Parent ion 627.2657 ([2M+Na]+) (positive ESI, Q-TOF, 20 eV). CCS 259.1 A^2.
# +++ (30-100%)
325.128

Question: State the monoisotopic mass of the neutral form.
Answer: 302.1379
Question: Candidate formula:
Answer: C15H18N4O3
Question: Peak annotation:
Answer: 325.128 C15H18N4NaO3+
